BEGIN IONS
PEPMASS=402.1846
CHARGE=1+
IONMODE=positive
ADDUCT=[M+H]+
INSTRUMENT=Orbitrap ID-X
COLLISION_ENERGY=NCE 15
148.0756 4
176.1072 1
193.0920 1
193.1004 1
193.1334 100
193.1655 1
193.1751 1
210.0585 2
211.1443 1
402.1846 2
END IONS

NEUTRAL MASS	401.1773
CANDIDATE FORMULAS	C21H27N3O3S (0.0 ppm), C13H23N9O6 (+0.5 ppm), C13H26ClF6N5 (-1.9 ppm), C12H27N5O10 (+3.8 ppm), C21H30ClF2NS (+4.4 ppm); 50 CHNOPSFCl formulas within 5 ppm
FORMULA	C21H27N3O3S
FRAGMENTS	193.1334 C11H17N2O+, 148.0756 C9H10NO+
SMILES	CN(C)C(=O)c1cccc(CCNC2CCCc3ccc(S(N)(=O)=O)cc32)c1
